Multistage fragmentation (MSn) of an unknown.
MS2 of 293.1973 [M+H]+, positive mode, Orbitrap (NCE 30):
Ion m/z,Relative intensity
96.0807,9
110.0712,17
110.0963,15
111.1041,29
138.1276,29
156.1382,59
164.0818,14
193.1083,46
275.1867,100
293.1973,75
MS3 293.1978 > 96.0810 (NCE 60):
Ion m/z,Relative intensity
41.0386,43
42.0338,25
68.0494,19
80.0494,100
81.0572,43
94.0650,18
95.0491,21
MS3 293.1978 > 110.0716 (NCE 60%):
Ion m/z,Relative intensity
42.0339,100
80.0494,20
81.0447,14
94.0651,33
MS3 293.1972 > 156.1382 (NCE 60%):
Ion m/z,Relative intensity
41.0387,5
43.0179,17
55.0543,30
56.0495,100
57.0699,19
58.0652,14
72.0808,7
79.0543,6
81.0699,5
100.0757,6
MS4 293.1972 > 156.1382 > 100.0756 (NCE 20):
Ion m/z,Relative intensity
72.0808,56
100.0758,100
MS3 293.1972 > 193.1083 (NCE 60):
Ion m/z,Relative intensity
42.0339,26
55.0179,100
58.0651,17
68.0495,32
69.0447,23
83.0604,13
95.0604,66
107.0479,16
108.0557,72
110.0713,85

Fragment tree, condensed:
C15H25N4O2+ -(C9H15N3O2)-> C6H10N+
C15H25N4O2+ -(C10H17NO2)-> C5H8N3+
C15H25N4O2+ -(C6H7N3O)-> C9H18NO+ -(C4H8)-> C5H10NO+
C15H25N4O2+ -(C6H12O)-> C9H13N4O+
1. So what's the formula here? C15H24N4O2
2. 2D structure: Cn1cc(N2CCC(N3CCC(O)C(C)(C)C3)C2=O)cn1
